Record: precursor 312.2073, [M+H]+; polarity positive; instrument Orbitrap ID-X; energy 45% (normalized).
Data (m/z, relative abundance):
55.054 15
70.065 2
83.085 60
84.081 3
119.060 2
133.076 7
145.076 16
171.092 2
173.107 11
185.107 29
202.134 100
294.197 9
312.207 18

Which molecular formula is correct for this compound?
C19H25N3O
Deduced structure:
O=C(C1CCCCC1)N1CCCC(c2nc3ccccc3[nH]2)C1
